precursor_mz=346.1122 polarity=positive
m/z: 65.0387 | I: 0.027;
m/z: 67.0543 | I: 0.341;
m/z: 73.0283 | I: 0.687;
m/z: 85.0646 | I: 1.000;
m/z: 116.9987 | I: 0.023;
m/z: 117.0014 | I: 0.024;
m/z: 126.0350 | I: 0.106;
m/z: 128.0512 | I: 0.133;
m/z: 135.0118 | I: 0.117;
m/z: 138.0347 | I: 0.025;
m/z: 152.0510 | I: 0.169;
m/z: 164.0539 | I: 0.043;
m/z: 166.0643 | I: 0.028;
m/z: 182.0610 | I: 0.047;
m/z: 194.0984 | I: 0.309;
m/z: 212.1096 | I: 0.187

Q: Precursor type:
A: [M+H]+
Q: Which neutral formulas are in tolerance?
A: C15H20FNO5S (+0.9 ppm), C10H24ClN5O2S2 (-3.1 ppm), C21H16ClN3 (+4.8 ppm); 71 CHNOPSFCl formulas within 10 ppm
Q: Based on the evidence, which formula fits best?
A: C15H20FNO5S
Q: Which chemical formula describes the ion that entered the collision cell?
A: C15H21FNO5S+
Q: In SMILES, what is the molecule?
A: CS(=O)(=O)CCC(=O)Nc1cc(F)ccc1OCC1CCCO1
Q: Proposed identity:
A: N-{5-fluoro-2-[(oxolan-2-yl)methoxy]phenyl}-3-methanesulfonylpropanamide
Q: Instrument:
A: Bruker timsTOF Pro 2
Q: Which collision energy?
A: 40 eV
Q: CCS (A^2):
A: 176.5
